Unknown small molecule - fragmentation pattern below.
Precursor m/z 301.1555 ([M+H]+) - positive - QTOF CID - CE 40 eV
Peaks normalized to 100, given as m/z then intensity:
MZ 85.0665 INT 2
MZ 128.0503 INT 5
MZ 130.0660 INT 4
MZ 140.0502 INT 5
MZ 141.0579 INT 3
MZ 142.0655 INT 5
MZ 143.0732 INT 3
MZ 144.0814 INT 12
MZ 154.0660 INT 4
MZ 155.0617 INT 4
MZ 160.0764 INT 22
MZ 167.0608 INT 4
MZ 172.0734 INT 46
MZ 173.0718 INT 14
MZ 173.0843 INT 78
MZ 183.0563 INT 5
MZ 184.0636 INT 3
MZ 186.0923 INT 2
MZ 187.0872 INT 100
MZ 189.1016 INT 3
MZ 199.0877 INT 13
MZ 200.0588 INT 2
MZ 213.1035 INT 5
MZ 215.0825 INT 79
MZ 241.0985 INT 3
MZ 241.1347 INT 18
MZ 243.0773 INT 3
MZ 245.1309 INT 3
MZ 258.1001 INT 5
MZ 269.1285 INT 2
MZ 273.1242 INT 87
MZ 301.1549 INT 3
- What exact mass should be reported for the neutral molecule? 300.1474
- Can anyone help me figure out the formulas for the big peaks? 273.1242 C15H17N2O3+, 241.1347 C15H17N2O+, 215.0825 C12H11N2O2+, 199.0877 C12H11N2O+, 187.0872 C11H11N2O+, 173.0843 C11H11NO+, 173.0718 C10H9N2O+, 160.0764 C10H10NO+
- Interpret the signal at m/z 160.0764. C10H10NO+
- Which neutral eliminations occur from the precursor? C2H4 (ethylene) to 273.1242
- Provide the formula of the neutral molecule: C17H20N2O3
- Which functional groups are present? amide; methoxy; benzene ring; pyridine
- Putative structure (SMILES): COc1cc(CNC(=O)C2(OC)CCC2)c2ccccc2n1
- Best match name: 1-methoxy-N-[(2-methoxyquinolin-4-yl)methyl]cyclobutane-1-carboxamide
